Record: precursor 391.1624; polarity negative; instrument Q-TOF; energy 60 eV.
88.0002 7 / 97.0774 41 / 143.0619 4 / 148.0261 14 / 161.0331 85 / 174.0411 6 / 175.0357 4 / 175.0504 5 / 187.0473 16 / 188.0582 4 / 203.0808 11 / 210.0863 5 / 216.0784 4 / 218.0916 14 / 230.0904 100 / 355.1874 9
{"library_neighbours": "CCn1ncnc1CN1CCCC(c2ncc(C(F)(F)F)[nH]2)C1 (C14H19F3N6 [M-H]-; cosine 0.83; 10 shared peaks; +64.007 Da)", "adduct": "[M+Cl]-", "neutral_mass": "356.1936", "formula": "C16H23F3N6", "fragments": "355.1874 C16H22F3N6-; 230.0904 C10H11F3N3-; 218.0916 C9H11F3N3-; 203.0808 C9H10F3N2-; 187.0473 C8H6F3N2-; 174.0411 C7H5F3N2-; 161.0331 C6H4F3N2-; 148.0261 C5H3F3N2-", "neutral_losses": "ClH (hydrogen chloride) to 355.1874", "rdbe": "7", "groups": "tertiary amine, piperidine, imidazole, trifluoromethyl", "smiles": "C1CCN(Cc2ncnn2CC(C)C)CC1c1ncc(C(F)(F)F)[nH]1"}
